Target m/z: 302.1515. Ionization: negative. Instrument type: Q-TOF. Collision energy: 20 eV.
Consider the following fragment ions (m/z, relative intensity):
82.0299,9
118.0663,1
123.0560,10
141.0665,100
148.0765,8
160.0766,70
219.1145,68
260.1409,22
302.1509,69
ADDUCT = [M-H]-
FORMULA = C16H21N3O3
SMILES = CC(=O)Nc1ccc(CCNC(=O)CC2CCC(=O)N2)cc1
